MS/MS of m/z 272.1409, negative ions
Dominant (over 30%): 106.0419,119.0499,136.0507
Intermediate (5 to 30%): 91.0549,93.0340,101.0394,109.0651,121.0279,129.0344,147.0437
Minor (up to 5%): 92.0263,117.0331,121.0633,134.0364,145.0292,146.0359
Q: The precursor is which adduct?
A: [M-H]-
Q: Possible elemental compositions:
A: C7H21ClFN7O (+0.6 ppm), C8H19N9S (-0.9 ppm), C15H19N3O2 (+1.6 ppm), C12H20FN3O3 (-2.5 ppm); 12 CHNOPSFCl formulas within 10 ppm
Q: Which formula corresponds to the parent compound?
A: C15H19N3O2
Q: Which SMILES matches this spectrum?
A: c1(CC)c(NC(=O)CCc2cccc(O)c2)cnn1C
Q: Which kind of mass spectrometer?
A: Bruker timsTOF Pro 2
Q: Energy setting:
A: 60 eV
Q: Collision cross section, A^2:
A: 165.0
